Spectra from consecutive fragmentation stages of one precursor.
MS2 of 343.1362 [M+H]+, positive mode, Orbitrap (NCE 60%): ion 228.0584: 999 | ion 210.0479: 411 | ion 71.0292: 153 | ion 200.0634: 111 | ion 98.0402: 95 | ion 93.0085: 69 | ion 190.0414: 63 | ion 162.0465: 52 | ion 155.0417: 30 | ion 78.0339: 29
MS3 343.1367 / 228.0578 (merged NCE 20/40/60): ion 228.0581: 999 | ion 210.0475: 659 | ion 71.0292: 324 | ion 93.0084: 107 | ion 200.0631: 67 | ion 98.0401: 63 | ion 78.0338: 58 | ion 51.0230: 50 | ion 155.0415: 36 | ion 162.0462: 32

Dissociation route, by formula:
C18H17F2N4O+, minus C6H10FN gives C12H7FN3O+
Molecular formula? C18H16F2N4O. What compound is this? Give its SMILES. Cc1cc(C(F)F)n2ncc(C(=O)N3CCc4ccccc4C3)c2n1.
